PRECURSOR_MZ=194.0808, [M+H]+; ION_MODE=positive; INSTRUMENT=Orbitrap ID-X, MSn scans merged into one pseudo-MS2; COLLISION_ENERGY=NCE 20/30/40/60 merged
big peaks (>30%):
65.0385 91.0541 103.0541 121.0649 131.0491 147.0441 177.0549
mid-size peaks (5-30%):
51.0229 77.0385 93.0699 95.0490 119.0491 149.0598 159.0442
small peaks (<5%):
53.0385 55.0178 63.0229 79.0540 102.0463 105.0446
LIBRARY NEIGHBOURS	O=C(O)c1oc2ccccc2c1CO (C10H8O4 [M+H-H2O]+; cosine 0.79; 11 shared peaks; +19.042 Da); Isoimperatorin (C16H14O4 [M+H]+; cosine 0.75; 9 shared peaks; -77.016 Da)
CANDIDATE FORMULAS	C8H13F2NS (-0.8 ppm), C10H11NO3 (-1.9 ppm), C5H12ClN5O (+2.5 ppm)
FORMULA	C10H11NO3
NEUTRAL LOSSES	H3N (ammonia) to 177.0549
RDBE	6
CLASS	Carboxylic acids and derivatives
SMILES	NC1(C(=O)O)CCOc2ccccc21
